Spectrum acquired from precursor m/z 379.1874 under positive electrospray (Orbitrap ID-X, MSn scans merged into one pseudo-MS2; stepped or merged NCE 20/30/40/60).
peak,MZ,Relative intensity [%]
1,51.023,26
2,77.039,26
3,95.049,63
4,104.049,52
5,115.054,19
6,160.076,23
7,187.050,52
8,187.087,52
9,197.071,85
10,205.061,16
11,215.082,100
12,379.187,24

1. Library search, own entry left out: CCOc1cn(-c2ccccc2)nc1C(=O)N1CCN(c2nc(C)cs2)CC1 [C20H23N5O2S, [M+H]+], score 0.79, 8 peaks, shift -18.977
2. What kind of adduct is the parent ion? [M+H]+
3. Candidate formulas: C14H29F3N2O4S (+0.3 ppm), C20H22N6O2 (-0.8 ppm), C11H24FN10O2P (-1.1 ppm), C17H31O7P (-1.6 ppm); 43 CHNOPSFCl formulas within 5 ppm
4. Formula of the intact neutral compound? C20H22N6O2
5. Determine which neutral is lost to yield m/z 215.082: C8H12N4
6. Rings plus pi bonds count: 13
7. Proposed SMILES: CCOc1cn(-c2ccccc2)nc1C(=O)N1CCN(c2ncccn2)CC1
